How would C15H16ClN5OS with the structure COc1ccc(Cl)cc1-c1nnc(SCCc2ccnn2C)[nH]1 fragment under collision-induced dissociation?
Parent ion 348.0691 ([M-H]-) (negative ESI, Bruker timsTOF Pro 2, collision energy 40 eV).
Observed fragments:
224.977 <100>  240.001 <81>  196.971 <48>  169.960 <45>  151.991 <10>  208.028 <9>  160.994 <5>
